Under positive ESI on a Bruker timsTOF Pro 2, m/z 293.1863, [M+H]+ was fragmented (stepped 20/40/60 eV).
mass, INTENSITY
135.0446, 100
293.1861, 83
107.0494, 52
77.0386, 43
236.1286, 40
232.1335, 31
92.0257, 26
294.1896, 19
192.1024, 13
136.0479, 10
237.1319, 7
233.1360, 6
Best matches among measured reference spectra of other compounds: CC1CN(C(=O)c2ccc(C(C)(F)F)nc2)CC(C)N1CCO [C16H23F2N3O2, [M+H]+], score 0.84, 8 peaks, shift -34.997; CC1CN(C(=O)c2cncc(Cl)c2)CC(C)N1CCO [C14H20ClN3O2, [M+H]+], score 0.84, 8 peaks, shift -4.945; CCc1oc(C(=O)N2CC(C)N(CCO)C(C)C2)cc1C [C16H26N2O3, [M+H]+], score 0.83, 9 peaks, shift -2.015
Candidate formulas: C16H24N2O3 (+1.1 ppm), C14H26F2N2S (+1.9 ppm), C16H27ClF2 (+7.1 ppm); 13 CHNOPSFCl formulas within 10 ppm
What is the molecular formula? C16H24N2O3
Main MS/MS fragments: 135.0446 C8H7O2+; 107.0494 C7H7O+; 77.0386 C6H5+
Putative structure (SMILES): C1C(C)N(CCO)C(C)CN1C(=O)c1cccc(OC)c1
